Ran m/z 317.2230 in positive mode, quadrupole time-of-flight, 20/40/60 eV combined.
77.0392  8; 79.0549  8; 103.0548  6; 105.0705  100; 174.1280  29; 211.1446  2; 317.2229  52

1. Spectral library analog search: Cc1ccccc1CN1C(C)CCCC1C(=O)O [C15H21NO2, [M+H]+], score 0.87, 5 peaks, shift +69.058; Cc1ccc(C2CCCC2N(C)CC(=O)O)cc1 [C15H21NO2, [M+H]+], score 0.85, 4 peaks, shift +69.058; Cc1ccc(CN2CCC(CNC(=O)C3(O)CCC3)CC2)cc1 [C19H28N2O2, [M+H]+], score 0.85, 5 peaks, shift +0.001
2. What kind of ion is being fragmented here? [M+H]+
3. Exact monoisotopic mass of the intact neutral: 316.2151
4. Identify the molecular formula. C19H28N2O2
5. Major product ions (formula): 174.1280 C12H16N+; 105.0705 C8H9+; 103.0548 C8H7+; 79.0549 C6H7+; 77.0392 C6H5+
6. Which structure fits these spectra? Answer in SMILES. Cc1ccccc1CN1CCCC1C(=O)NCC1CCOCC1
